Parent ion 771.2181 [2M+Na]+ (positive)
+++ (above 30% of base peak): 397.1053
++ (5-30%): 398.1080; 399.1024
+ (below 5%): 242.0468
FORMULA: C18H19ClN4O3
INSTRUMENT: Bruker timsTOF Pro 2
COLLISION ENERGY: 60 eV
CCS: 270.1
